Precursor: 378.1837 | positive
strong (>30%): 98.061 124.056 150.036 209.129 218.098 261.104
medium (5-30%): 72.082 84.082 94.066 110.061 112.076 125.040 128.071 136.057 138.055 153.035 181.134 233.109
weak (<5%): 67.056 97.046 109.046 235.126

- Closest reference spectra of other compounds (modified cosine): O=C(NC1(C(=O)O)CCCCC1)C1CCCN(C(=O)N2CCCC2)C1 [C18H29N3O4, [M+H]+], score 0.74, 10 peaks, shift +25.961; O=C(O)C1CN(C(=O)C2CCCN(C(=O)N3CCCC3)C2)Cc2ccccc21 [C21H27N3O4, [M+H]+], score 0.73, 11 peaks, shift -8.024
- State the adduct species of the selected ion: [M+H]+
- Neutral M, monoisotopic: 377.1751
- Which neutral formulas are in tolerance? C14H28ClN7OS (-0.1 ppm), C13H30Cl2FN5O2 (+1.0 ppm), C19H24FN3O4 (+3.6 ppm), C10H28ClN7O6 (-6.7 ppm); 71 CHNOPSFCl formulas within 10 ppm
- Provide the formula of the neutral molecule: C19H24FN3O4
- Identify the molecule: 2-(2-fluorophenyl)-2-{[1-(pyrrolidine-1-carbonyl)piperidin-3-yl]formamido}acetic acid
- Assigned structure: O=C(NC(C(=O)O)c1ccccc1F)C1CCCN(C(=O)N2CCCC2)C1
- Instrument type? Bruker timsTOF Pro 2
- Collision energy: 40 eV
- Collision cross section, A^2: 191.2
